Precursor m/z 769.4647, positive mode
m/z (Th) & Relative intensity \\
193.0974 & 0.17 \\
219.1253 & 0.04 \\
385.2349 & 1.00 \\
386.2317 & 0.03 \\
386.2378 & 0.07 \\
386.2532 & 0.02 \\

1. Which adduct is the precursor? [2M+H]+
2. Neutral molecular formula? C20H28N6O2
3. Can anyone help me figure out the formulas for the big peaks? 385.2349 C20H29N6O2+; 219.1253 C11H15N4O+; 193.0974 C10H13N2O2+
4. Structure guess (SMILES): Cc1c(C(=O)N2CCC(N(C)c3cccnn3)CC2)cnn1C1CCOCC1
5. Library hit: N-methyl-N-{1-[5-methyl-1-(oxan-4-yl)-1H-pyrazole-4-carbonyl]piperidin-4-yl}pyridazin-3-amine
6. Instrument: Bruker timsTOF Pro 2
7. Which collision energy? 40 eV
8. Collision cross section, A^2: 277.9
